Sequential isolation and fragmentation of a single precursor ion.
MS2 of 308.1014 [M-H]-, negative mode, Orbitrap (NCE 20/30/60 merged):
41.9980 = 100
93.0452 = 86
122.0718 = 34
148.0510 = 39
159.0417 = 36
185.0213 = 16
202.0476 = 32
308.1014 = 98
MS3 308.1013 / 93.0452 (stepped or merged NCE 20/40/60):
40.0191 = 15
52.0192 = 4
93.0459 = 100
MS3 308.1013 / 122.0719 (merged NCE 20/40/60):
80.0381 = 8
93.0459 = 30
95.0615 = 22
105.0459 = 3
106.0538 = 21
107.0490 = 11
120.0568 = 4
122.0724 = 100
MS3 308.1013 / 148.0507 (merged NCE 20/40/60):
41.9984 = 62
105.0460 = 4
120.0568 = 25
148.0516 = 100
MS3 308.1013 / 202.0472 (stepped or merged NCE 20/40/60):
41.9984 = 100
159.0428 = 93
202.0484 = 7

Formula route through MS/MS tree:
C15H13F3N3O-, minus C10H8F3NO gives C5H5N2-
C15H13F3N3O-, minus C9H5F3O gives C6H8N3-
C15H13F3N3O-, minus C8H7F3 gives C7H6N3O-
Question: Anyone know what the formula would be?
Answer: C15H14F3N3O
Question: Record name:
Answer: 1-{1H,4H,5H,6H,7H-IMIDAZO[4,5-C]PYRIDIN-5-YL}-2-[3-(TRIFLUOROMETHYL)PHENYL]ETHAN-1-ONE
Question: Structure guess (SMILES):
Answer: FC(F)(F)c1cccc(CC(=O)N2CCc3nc[nH]c3C2)c1
